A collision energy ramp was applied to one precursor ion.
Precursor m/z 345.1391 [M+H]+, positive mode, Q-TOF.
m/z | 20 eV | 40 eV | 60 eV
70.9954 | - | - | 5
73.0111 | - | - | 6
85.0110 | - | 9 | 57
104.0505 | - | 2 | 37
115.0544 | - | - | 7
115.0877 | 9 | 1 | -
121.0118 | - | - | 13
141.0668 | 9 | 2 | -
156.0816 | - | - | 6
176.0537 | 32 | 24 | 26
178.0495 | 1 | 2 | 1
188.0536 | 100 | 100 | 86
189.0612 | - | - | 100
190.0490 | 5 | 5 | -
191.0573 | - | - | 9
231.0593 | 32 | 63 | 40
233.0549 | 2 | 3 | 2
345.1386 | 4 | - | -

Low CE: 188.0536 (C11H10NS+) most intense. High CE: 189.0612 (C11H11NS+) most intense.
- What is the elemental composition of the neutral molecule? C17H20N4O2S
- Can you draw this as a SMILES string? Cc1nc(-c2ccccc2)sc1CNC(=O)NCC(=O)NC1CC1
